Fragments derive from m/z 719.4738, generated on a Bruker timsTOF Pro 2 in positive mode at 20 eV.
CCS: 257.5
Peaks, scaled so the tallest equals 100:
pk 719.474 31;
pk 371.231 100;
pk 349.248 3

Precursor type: [2M+Na]+. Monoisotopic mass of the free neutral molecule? 348.2413. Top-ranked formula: C20H32N2O3. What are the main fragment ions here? 371.231 C20H32N2NaO3+.
